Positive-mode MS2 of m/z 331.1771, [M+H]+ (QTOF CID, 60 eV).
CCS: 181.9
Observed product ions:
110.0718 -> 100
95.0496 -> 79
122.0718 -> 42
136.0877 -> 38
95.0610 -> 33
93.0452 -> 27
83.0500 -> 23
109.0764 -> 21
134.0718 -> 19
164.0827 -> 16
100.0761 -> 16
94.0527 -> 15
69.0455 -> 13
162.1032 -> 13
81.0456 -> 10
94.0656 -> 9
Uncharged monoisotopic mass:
330.1692
Which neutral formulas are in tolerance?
C12H25F3N4OS (-0.9 ppm), C16H30Cl2F2 (+1.7 ppm), C17H22N4O3 (+1.9 ppm); 38 CHNOPSFCl formulas within 10 ppm
MolecularFormula:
C17H22N4O3
Predicted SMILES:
Cc1nccc(NC2COCCC2NC(=O)Cc2occc2C)n1
